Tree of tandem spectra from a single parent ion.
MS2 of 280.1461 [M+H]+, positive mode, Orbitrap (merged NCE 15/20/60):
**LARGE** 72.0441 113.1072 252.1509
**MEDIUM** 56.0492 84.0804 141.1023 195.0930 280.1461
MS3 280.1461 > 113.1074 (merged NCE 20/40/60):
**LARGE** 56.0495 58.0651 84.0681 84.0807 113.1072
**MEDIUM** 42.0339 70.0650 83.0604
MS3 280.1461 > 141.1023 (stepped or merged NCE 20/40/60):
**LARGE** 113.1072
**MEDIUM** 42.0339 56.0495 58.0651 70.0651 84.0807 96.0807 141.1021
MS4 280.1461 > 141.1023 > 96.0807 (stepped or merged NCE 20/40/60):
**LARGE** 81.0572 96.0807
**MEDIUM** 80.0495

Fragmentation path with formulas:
C14H19FN3O2+ -(C8H6FNO2)-> C6H13N2+
C14H19FN3O2+ -(C7H6FNO)-> C7H13N2O+ -(CH3NO)-> C6H10N+
1. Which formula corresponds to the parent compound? C14H18FN3O2
2. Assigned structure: CCC1C(=O)NCCN1CC(=O)Nc1cccc(F)c1
